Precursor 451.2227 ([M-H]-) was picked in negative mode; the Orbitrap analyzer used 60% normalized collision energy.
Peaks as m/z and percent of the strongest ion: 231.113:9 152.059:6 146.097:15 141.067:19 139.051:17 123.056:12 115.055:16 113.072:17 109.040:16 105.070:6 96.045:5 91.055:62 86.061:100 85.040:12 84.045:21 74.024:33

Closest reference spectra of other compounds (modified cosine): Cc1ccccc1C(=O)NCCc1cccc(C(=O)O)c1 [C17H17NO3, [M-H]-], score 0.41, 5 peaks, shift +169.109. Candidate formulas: C29H37ClS (-1.0 ppm), C16H30F2N8O5 (-1.6 ppm), C24H34F2N2O2S (-2.1 ppm), C26H32N2O5 (-2.5 ppm), C19H32ClF3N6O (+4.8 ppm); 70 CHNOPSFCl formulas within 5 ppm. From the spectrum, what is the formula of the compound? C26H32N2O5. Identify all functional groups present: carboxylic acid; ester; amide; secondary amine; benzene ring. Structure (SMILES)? CCOC(=O)C(CCc1ccccc1)NC(C)C(=O)N(CC(=O)O)C1Cc2ccccc2C1. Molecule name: Delapril.
